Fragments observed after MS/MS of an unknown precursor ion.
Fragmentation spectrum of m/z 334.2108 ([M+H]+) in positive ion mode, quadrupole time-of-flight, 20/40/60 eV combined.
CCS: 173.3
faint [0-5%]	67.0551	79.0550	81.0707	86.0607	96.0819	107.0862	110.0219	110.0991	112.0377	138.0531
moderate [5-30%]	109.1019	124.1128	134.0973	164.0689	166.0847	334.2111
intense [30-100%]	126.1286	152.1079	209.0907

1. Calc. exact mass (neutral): 333.2028
2. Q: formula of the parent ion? C16H27F3N3O+
3. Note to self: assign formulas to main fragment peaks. 209.0907 C8H12F3N2O+; 152.1079 C9H14NO+; 126.1286 C8H16N+
4. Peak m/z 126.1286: C8H16N+
5. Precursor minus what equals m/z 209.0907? C8H15N
6. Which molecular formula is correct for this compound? C16H26F3N3O
7. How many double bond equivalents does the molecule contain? 4
8. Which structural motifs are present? tertiary amine; urea; piperidine; pyrrolidine; trifluoromethyl
9. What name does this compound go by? N-{[1-(2,2,2-trifluoroethyl)pyrrolidin-3-yl]methyl}-octahydro-1H-cyclopenta[b]pyridine-1-carboxamide
10. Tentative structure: O=C(NCC1CCN(CC(F)(F)F)C1)N1CCCC2CCCC21
